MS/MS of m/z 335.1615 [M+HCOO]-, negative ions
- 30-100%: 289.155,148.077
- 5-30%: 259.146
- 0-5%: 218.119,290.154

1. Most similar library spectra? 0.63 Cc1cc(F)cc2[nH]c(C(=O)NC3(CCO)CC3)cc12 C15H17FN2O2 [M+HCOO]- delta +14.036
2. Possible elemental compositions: C16H22N2O3 (+0.9 ppm), C14H24F2N2S (+1.6 ppm), C14H27O4P (-4.8 ppm), C15H27ClO3 (-5.4 ppm), C14H21F3N2O (+9.3 ppm); 14 CHNOPSFCl formulas within 10 ppm
3. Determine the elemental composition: C16H22N2O3
4. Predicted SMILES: CC(=O)NCc1ccc(C(=O)NC2COCC2(C)C)cc1
5. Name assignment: N-(4,4-dimethyloxolan-3-yl)-4-(acetamidomethyl)benzamide
6. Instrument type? Bruker timsTOF Pro 2
7. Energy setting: 40 eV
8. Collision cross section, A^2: 181.8
